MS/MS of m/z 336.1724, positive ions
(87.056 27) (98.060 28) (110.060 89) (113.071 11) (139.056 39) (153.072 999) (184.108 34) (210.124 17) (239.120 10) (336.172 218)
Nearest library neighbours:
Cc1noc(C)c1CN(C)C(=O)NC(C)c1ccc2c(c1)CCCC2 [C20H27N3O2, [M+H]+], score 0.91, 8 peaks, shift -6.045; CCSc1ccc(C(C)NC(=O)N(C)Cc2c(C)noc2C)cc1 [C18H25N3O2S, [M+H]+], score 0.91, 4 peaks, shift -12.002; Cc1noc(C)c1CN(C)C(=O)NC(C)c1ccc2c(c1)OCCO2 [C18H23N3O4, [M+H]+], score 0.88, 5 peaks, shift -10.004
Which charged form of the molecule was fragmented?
[M+H]+
Determine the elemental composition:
C17H22FN3O3
Give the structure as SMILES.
COc1ccc(C(C)NC(=O)N(C)Cc2c(C)noc2C)cc1F
MS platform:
Bruker timsTOF Pro 2
Collision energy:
20 eV
CCS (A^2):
177.8
